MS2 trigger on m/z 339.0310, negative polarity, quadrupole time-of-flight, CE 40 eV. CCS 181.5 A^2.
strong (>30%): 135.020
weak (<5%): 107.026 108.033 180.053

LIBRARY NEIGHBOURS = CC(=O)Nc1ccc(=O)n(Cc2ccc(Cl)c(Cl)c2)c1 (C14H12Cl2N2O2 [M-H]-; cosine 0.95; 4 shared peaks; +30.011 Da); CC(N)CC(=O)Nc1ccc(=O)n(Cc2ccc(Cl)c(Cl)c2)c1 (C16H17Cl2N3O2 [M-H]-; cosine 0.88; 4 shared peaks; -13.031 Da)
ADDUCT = [M-H]-
FORMULA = C15H14Cl2N2O3
PRECURSOR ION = C15H13Cl2N2O3-
GROUPS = amide; methoxy; benzene ring; pyridine; aryl chloride
SMILES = COCC(=O)Nc1ccc(=O)n(Cc2ccc(Cl)c(Cl)c2)c1
